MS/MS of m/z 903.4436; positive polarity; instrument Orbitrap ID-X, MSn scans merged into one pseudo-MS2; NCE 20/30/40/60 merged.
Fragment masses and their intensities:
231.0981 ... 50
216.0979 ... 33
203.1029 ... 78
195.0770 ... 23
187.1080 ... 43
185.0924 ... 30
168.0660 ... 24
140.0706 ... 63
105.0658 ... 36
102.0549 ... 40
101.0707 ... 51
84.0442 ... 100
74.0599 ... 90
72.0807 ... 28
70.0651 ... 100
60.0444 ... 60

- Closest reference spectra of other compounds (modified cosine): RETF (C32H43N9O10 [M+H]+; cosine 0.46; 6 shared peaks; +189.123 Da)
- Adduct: [M+H]+
- Which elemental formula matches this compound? C37H62N10O16
- Assign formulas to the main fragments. 231.0981 C9H15N2O5+; 203.1029 C8H15N2O4+; 140.0706 C7H10NO2+; 101.0707 C4H9N2O+; 84.0442 C4H6NO+; 74.0599 C3H8NO+; 70.0651 C4H8N+; 60.0444 C2H6NO+
- Seeing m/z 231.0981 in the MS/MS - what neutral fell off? C28H48N8O11
- Structural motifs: carboxylic acid, amide, alcohol, primary amine, pyrrolidine
- Structural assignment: CC(NC(=O)C1CCCN1C(=O)C(C)NC(=O)C(NC(=O)C(CCC(N)=O)NC(=O)C(CO)NC(=O)C(NC(=O)C(CCC(=O)O)NC(=O)C(N)C(C)O)C(C)O)C(C)C)C(=O)O
- Chemical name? Rhodopsin Epitope Tag
